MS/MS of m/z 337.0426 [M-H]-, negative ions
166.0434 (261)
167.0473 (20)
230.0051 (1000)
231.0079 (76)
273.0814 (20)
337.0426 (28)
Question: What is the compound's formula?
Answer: C15H15ClN2O3S
Question: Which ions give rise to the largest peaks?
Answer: 230.0051 C9H9ClNO2S-, 166.0434 C9H9ClN-
Question: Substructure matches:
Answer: amide, sulfone, benzene ring, aryl chloride
Question: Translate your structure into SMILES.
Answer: Cc1[nH]ccc1C(=O)N(C)C1CS(=O)(=O)c2ccc(Cl)cc21
Question: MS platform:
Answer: Bruker timsTOF Pro 2
Question: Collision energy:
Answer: 20 eV
Question: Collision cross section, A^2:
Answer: 176.8
